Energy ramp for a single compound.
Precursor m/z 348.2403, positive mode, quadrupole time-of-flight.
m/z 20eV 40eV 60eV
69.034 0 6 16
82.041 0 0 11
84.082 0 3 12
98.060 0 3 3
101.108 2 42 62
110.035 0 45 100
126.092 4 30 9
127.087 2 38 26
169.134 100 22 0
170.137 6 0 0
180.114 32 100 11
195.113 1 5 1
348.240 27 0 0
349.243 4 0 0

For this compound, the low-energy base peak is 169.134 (C9H17N2O+) and the high-energy base peak is 110.035 (C4H4N3O+).
adduct: [M+H]+
fragments: 180.114 C9H14N3O+, 169.134 C9H17N2O+, 127.087 C6H11N2O+, 126.092 C7H12NO+, 110.035 C4H4N3O+, 101.108 C5H13N2+, 84.082 C5H10N+, 82.041 C3H4N3+
formula: C18H29N5O2
smiles: CC(C)CCn1ccc(NC(=O)N2CCCN(C(=O)C3CC3)CC2)n1
name: 4-cyclopropanecarbonyl-N-[1-(3-methylbutyl)-1H-pyrazol-3-yl]-1,4-diazepane-1-carboxamide
